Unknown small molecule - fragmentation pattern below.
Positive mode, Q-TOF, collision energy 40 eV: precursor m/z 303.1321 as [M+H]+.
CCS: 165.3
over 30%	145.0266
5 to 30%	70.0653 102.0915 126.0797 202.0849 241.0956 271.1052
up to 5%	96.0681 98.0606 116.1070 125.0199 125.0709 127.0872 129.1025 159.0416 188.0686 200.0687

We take [M+H]+, so the intact neutral weighs 303.1321 - 1.0073 = 302.1248 Da.
Mass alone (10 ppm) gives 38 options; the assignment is C14H17F3N2O2, error +2.0 ppm, RDBE 6.
Can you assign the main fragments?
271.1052 C13H14F3N2O+, loss of methanol (CH4O)
241.0956 C12H12F3N2+, loss of C2H6O2
202.0849 C10H11F3N+, loss of C4H7NO2
145.0266 C7H4F3+, loss of C7H14N2O2
126.0797 C6H10N2O+, loss of C8H8F3O
102.0915 C5H12NO+, loss of C9H6F3NO
70.0653 C4H8N+, loss of C10H10F3NO2
Here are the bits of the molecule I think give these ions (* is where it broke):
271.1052 *CCN1CCN(Cc2cc(F)c(F)cc2F)CC1=O
202.0849 *CCN(C*)Cc1cc(F)c(F)cc1F
145.0266 *Cc1cc(F)c(F)cc1F
102.0915 *CCN(*)CCOC
Formula C14H17F3N2O2 - structure O=C1CN(Cc2cc(F)c(F)cc2F)CCN1CCOC.
